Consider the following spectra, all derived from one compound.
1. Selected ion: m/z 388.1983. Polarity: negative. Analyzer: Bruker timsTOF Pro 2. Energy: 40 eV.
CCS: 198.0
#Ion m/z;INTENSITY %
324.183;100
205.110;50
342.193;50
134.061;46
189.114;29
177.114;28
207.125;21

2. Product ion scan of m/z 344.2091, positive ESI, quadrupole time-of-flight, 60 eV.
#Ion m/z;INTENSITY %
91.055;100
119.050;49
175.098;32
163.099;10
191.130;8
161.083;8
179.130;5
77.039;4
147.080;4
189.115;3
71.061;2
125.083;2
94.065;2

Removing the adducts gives 343.2001 from 388.1983 as [M+HCOO]-; 343.2018 from 344.2091 as [M+H]+.
formula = C18H25N5O2
fragments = from the [M+H]+ precursor, 191.130 C10H15N4+; 175.098 C9H11N4+; 163.099 C8H11N4+; 119.050 C8H7O+; 91.055 C7H7+
smiles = Cc1cccc(C(=O)NCC2CC(c3nnc(N(C)C)[nH]3)CC2O)c1
